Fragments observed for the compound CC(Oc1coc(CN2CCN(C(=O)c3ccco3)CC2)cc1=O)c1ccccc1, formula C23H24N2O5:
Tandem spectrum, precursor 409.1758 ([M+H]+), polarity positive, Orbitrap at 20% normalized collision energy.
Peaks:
SHORT (<5%): 138.0551 [C7H8NO2+] 181.0974 [C9H13N2O2+] 237.0872 [C11H13N2O4+]
MEDIUM (5-30%): 262.0711
TALL (>30%): 105.0699 [C8H9+] 305.1132 [C15H17N2O5+]
